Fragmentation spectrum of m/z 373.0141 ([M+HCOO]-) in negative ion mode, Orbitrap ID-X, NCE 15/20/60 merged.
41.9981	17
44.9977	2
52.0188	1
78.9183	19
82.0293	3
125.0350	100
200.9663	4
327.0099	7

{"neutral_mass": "328.0171", "formula": "C11H13BrN4O3", "fragments": "125.0350 C5H5N2O2-; 78.9183 Br-; 41.9981 CNO-", "diagnostic_ions": "78.9183 = bromide, 41.9981 = cyanate", "name": "1-{[(5-bromo-1-methyl-2-oxo-1,2-dihydropyridin-3-yl)carbamoyl]amino}cyclopropane-1-carboxamide", "smiles": "c1c(Br)cn(C)c(=O)c1NC(=O)NC1(C(N)=O)CC1"}
